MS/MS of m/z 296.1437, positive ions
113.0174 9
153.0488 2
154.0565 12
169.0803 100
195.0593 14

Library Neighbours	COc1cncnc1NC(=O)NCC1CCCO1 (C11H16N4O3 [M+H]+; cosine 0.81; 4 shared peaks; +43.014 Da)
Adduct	[M+H]+
Neutral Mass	295.1354
Formula	C14H21N3O2S
Name	1-{4,4-dimethyl-4H,5H,6H-cyclopenta[d][1,3]thiazol-2-yl}-3-[(2R,3R)-2-methyloxolan-3-yl]urea
Smiles	CC1OCCC1NC(=O)Nc1nc2c(s1)CCC2(C)C
Instrument	Bruker timsTOF Pro 2
Collision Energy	40 eV
Ccs	169.9
